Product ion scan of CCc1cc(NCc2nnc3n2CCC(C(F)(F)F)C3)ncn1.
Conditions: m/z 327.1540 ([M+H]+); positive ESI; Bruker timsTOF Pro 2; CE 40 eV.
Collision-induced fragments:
strong (>30%): 136.088 [C7H10N3+]
medium (5-30%): 192.075 [C7H9F3N3+] 204.075 [C8H9F3N3+]
weak (<5%): 121.064 124.087 [C6H10N3+]
